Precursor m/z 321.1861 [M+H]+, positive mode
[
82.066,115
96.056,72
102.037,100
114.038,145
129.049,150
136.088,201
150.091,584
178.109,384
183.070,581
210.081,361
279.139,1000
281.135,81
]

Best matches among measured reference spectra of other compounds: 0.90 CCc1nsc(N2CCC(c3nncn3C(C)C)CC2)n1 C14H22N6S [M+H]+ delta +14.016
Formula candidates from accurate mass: C16H30Cl2N2 (+0.7 ppm), C9H23F3N6O3 (+1.4 ppm), C15H24N6S (+1.6 ppm), C17H25ClN4 (+6.4 ppm), C17H24F4O (+7.8 ppm); 23 CHNOPSFCl formulas within 10 ppm
Which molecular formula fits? C15H24N6S
MS2 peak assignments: 279.139 C12H19N6S+, 150.091 C7H10N4+, 136.088 C7H10N3+
Assigned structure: CC(C)c1nsc(N2CCC(c3nncn3C(C)C)CC2)n1
Instrument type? Bruker timsTOF Pro 2
CE: 40 eV
Collision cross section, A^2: 174.4
